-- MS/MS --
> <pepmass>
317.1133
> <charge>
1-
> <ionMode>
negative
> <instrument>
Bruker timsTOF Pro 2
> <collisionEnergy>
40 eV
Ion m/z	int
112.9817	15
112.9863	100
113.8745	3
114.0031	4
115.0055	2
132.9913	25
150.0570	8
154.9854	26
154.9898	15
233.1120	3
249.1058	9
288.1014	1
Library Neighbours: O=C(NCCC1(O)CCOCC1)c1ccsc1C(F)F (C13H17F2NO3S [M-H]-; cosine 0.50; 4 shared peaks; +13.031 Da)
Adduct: [M-H]-
Neutral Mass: 318.1214
Candidate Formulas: C11H18F4N2O4 (+1.0 ppm), C14H20F2N2O2S (-2.4 ppm), C10H24Cl2N4O3 (-6.2 ppm), C18H20FO2P (+6.5 ppm); 57 CHNOPSFCl formulas within 10 ppm
Formula: C14H20F2N2O2S
Smiles: CN1CCC(CCO)(NC(=O)c2ccsc2C(F)F)CC1
